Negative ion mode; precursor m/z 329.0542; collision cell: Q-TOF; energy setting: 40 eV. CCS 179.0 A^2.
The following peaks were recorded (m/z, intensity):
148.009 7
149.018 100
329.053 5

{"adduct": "[M-H]-", "candidate_formulas": "C15H14N4OS2 (+1.7 ppm), C11H15Cl2F3N4 (-3.4 ppm), C10H14F3N2O5P (+6.8 ppm), C11H11F5N2O4 (-7.3 ppm), C13H14O10 (+8.4 ppm); 98 CHNOPSFCl formulas within 10 ppm", "formula": "C15H14N4OS2", "precursor_ion": "C15H13N4OS2-", "smiles": "O=C(Nc1nc2ccccc2s1)C1CCCN1c1nccs1"}
